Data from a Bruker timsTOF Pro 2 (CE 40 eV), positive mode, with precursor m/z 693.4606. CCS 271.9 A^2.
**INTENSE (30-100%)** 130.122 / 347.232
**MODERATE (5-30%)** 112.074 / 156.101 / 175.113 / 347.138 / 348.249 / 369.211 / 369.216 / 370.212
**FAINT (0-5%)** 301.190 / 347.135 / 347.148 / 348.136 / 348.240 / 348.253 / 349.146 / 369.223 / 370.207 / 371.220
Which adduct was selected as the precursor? [2M+H]+. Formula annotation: C20H30N2O3. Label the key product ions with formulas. 347.232 C20H31N2O3+, 175.113 C12H15O+, 130.122 C7H16NO+. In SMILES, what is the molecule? CCOCC1CCN(C(=O)NCC2CCCc3cc(OC)ccc32)C1.
